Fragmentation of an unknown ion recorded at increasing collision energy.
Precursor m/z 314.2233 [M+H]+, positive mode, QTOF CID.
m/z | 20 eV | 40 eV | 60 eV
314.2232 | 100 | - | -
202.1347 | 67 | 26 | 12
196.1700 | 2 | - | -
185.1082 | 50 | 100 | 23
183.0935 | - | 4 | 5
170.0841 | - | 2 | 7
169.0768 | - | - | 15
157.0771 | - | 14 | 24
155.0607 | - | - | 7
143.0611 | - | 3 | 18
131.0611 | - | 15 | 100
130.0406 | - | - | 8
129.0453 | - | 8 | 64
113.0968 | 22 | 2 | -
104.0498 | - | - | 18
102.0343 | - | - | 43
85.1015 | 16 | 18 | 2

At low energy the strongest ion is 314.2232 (C19H28N3O+), but at high energy 131.0611 (C8H7N2+) outgrows it.
- Which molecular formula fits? C19H27N3O
- Give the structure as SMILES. CCC(CC)CC(=O)NC1CCN(c2ccc(C#N)cc2)CC1
